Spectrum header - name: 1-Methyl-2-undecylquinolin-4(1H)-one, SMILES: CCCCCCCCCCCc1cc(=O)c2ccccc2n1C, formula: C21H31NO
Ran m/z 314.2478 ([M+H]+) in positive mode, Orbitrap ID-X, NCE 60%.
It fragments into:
Large: 173.0838 [C11H11NO+]; 186.0917 [C12H12NO+]
Medium: 132.0571; 158.0603 [C10H8NO+]; 314.2483 [C21H32NO+]
Small: 144.0810 [C10H10N+]; 159.0680 [C10H9NO+]; 160.0759 [C10H10NO+]; 172.0762 [C11H10NO+]; 174.0917 [C11H12NO+]; 187.0995 [C12H13NO+]; 200.1073 [C13H14NO+]
